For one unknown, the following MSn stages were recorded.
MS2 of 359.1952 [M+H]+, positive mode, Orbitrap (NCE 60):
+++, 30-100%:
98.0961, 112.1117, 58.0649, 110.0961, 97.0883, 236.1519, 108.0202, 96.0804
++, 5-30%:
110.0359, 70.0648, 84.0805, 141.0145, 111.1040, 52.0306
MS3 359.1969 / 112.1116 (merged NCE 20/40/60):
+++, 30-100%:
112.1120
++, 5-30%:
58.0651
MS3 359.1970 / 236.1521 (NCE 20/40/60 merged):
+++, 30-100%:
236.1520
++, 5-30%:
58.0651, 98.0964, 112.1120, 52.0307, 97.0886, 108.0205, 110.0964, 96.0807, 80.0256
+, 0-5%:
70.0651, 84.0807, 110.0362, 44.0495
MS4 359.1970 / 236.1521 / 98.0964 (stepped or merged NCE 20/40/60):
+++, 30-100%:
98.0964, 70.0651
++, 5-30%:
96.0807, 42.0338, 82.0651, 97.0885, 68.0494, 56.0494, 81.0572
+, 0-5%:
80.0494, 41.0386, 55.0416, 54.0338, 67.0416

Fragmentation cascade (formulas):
C20H27N2O4+, minus C13H13NO4 gives C7H14N+
C20H27N2O4+, minus C7H7O2 gives C13H20N2O2+, minus C7H8NO2 gives C6H12N+
Which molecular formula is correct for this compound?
C20H26N2O4
Tentative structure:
COc1ccccc1OCc1ccc(C(=O)NCC2CCCN(C)C2)o1
